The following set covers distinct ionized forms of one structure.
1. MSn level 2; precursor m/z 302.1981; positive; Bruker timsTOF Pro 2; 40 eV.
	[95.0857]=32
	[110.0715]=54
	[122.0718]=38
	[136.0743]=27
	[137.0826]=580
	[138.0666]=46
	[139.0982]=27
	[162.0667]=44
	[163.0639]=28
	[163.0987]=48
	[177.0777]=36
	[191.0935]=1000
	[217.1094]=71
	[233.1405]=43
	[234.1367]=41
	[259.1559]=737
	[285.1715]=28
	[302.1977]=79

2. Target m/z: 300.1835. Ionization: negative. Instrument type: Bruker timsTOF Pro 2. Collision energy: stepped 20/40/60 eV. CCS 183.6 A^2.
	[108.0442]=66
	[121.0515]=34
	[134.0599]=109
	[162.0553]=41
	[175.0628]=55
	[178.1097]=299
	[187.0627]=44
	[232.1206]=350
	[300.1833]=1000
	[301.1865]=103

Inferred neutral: 301.1908 from 302.1981 as [M+H]+; 301.1908 from 300.1835 as [M-H]-
formula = C16H23N5O
fragments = from the [M+H]+ precursor, 259.1559 C14H19N4O+, 217.1094 C11H13N4O+, 191.0935 C9H11N4O+, 163.0987 C8H11N4+, 137.0826 C6H9N4+
smiles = O=C(Nc1cnc(N2CCNCC2)nc1)C1CC2CCCC21
